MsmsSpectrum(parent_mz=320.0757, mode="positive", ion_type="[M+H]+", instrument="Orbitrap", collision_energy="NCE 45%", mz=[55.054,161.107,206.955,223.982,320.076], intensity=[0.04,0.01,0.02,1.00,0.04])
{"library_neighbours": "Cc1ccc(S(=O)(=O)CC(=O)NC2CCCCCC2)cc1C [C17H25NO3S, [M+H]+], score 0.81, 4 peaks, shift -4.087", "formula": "C15H18BrN3", "smiles": "Brc1ccc2ncnc(NC3CCCCCC3)c2c1"}
